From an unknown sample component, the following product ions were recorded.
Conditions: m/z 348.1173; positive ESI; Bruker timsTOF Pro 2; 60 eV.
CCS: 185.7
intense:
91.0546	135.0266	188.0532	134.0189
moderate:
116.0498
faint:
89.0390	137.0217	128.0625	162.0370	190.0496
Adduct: [M+H]+
Neutral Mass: 347.1092
Formula: C20H17N3OS
Smiles: CC(NC(=O)Cc1ccc(C#N)cc1)c1nc(-c2ccccc2)cs1
